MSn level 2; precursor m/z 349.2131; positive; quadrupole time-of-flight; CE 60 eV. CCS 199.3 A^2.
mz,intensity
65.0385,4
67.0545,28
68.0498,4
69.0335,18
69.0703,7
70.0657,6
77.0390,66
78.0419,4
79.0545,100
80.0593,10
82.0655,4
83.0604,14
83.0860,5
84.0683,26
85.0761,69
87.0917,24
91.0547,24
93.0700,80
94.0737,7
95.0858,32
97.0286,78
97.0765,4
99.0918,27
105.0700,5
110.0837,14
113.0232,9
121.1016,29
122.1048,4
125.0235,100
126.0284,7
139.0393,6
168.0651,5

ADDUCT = [M+H]+
FORMULA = C19H28N2O4
SMILES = O=C(CCC1CCCCC1)N1CCN(Cc2cc(=O)c(O)co2)CC1
